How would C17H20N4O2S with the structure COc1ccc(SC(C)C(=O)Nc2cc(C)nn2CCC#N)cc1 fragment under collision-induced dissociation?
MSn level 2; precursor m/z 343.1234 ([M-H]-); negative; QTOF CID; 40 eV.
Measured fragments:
<peak_list>
<peak mz="96.056" intensity="82" ann="C4H6N3-"/>
<peak mz="122.035" intensity="15" ann="C5H4N3O-"/>
<peak mz="123.998" intensity="100"/>
<peak mz="139.022" intensity="35" ann="C7H7OS-"/>
<peak mz="148.052" intensity="4" ann="C7H6N3O-"/>
<peak mz="150.067" intensity="16" ann="C7H8N3O-"/>
<peak mz="187.075" intensity="6"/>
</peak_list>
